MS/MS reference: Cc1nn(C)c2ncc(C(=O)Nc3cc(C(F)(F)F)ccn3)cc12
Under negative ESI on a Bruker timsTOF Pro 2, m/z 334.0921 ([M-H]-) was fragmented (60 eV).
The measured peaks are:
- over 30%: 112.000 146.072 [C8H8N3-] 159.018 [C6H2F3N2-] 162.018 187.012 188.038 216.045 231.069
- 5 to 30%: 68.995 [CF3-] 119.004 139.011 [C6HF2N2-] 142.011 144.007 [C6HF3N-] 167.007 [C7HF2N2O-] 230.060 279.052 279.057 [C14H6FN5O-]
- up to 5%: 105.033 249.058 278.042
Collision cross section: 177.4
